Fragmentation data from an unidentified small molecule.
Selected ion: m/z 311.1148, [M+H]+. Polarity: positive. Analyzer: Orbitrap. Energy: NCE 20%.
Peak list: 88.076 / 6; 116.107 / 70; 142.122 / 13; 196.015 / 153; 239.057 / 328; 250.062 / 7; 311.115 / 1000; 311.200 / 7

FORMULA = C11H17F3N4OS
SMILES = CC1(C)CN(CCNc2nc(C(F)(F)F)ns2)CCO1
